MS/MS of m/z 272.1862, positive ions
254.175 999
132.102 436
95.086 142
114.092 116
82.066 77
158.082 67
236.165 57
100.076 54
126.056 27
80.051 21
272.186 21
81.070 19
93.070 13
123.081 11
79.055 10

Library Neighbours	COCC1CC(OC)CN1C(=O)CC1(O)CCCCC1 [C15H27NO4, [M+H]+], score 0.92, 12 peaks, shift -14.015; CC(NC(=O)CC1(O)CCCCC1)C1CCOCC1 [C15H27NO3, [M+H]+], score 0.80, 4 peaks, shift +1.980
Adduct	[M+H]+
Neutral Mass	271.1784
Candidate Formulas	C14H25NO4 (+2.1 ppm), C15H21N5 (-2.8 ppm), C12H22FN5O (-7.1 ppm), C7H22FN7O3 (+7.8 ppm), C14H26ClN3 (-9.6 ppm); 6 CHNOPSFCl formulas within 10 ppm
Formula	C14H25NO4
Fragments	254.175 C14H24NO3+; 236.165 C14H22NO2+; 158.082 C7H12NO3+; 132.102 C6H14NO2+; 114.092 C6H12NO+; 100.076 C5H10NO+; 95.086 C7H11+; 82.066 C5H8N+
Neutral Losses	H2O (water) to 254.175, H4O2 (two waters) to 236.165
Groups	amide, alcohol, methoxy, pyrrolidine
Smiles	C1C(OC)CC(CO)N1C(=O)CC1(O)CCCCC1
Instrument	Bruker timsTOF Pro 2
Collision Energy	stepped 20/40/60 eV
